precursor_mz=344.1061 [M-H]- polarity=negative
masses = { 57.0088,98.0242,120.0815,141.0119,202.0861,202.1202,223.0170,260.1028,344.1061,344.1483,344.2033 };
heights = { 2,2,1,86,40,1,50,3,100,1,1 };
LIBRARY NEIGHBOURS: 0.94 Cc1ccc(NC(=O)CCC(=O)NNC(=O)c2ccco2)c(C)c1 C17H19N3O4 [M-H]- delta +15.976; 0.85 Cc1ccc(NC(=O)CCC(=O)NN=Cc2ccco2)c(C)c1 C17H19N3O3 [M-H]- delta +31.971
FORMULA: C17H19N3O3S
FRAGMENTS: 223.0170 C9H7N2O3S-, 202.0861 C12H12NO2-, 141.0119 C5H5N2OS-
GROUPS: amide, benzene ring, thiophene
SMILES: Cc1ccc(NC(=O)CCC(=O)NNC(=O)c2cccs2)cc1C
INSTRUMENT: Orbitrap ID-X
COLLISION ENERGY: 20% (normalized)
